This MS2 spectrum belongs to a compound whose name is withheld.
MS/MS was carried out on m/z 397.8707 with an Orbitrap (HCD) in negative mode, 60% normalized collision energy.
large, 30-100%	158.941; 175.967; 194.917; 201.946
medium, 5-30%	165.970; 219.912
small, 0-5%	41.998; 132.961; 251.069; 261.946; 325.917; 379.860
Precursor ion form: [M-H]-
Q: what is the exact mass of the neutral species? 398.8790
Looking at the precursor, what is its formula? C13H5Cl5NO3-
Formula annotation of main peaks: 379.860 C13H3Cl5NO2-; 219.912 C7HCl3NO-; 201.946 C7H2Cl2NO2-; 194.917 C6H2Cl3O-; 175.967 C6H4Cl2NO-; 165.970 C7HClNO2-; 158.941 C6HCl2O-
Composition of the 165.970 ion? C7HClNO2-
Which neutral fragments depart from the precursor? H2O (water) to 379.860
MolecularFormula: C13H6Cl5NO3
What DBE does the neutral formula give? 9
Is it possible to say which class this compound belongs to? Anilides
functional_groups: amide, phenol, benzene ring, aryl chloride
Which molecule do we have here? Oxyclozanide
Structure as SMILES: O=C(Nc1cc(Cl)cc(Cl)c1O)c1c(O)c(Cl)cc(Cl)c1Cl
